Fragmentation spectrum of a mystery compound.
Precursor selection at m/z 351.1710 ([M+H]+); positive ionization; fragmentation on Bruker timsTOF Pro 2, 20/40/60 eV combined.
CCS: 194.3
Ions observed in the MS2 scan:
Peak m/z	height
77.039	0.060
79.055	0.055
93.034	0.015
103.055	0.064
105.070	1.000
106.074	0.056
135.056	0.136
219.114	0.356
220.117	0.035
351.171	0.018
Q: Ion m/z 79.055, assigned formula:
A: C6H7+
Q: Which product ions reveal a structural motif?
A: 77.039 = phenyl
Q: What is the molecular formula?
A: C21H22N2O3
Q: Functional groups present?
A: benzene ring
Q: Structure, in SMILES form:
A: CC(c1ccccc1)c1nc(-c2ccc(OC3CCOCC3)cc2)no1
Q: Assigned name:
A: 3-[4-(oxan-4-yloxy)phenyl]-5-(1-phenylethyl)-1,2,4-oxadiazole
